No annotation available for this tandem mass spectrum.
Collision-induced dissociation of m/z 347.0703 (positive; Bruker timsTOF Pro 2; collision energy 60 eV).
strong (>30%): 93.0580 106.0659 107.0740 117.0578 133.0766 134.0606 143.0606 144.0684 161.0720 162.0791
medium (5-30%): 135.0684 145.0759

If [M+H]+ is correct, the neutral compound is 347.0703 - 1.0073 = 346.0630 Da.
Of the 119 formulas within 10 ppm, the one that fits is C16H14N2O5S (+2.0 ppm, RDBE 11).
The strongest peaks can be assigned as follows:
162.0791 C9H10N2O+, loss of C7H5O4S
161.0720 C9H9N2O+, loss of C7H6O4S
144.0684 C9H8N2+, loss of C7H7O5S
134.0606 C8H8NO+, loss of C8H7NO4S
133.0766 C8H9N2+, loss of C8H6O5S
117.0578 C8H7N+, loss of C8H8NO5S
107.0740 C7H9N+, loss of C9H6NO5S
Here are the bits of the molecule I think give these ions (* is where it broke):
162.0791 *Nc1ccc2c(c1)CCC(=O)N2
161.0720 *Nc1ccc2c(c1)CCC(=O)N2
Pretty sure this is C1(=O)CCc2cc(NS(=O)(=O)c3ccc(C(=O)O)cc3)ccc2N1 - formula checks out as C16H14N2O5S.
